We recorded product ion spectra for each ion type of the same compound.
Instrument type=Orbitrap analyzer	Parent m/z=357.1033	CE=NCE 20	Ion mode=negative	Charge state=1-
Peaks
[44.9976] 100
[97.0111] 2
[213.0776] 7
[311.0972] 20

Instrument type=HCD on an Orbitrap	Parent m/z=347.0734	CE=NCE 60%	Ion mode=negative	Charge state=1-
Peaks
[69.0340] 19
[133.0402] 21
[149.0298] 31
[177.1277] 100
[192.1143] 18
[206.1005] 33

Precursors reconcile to 312.1051 from 357.1033 as [M+HCOO]-, 312.1040 from 347.0734 as [M+Cl]-.
What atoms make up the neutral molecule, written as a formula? C16H16N4OS. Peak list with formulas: from the [M+Cl]- precursor, 133.0402 C7H5N2O-. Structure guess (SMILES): Cn1cc(-c2cc(CNC(=O)Cc3cccs3)ccn2)cn1.
